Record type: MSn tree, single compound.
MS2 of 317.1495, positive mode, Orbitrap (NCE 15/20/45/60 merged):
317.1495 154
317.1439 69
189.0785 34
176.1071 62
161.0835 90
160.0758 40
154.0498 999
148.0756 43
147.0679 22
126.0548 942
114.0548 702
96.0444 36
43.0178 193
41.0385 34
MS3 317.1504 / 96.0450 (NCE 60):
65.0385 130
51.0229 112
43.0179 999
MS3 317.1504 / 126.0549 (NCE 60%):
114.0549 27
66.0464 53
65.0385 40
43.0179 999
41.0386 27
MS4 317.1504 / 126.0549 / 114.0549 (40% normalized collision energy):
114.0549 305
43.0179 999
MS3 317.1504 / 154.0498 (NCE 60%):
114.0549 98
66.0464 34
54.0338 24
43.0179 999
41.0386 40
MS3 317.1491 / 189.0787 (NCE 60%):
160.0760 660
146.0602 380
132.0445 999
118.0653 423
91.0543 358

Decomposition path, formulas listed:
C17H21N2O4+, minus C12H15NO3 gives C5H6NO+
C17H21N2O4+, minus C11H13NO2 gives C6H8NO2+, minus C gives C5H8NO2+
C17H21N2O4+, minus C10H13NO gives C7H8NO3+
C17H21N2O4+, minus C6H10NO2 gives C11H11NO2+
Question: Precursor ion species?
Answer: [M+H]+
Question: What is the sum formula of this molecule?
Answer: C17H20N2O4
Question: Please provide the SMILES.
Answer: COc1cccc2c1N(C(=O)COCc1cc(C)on1)CCC2
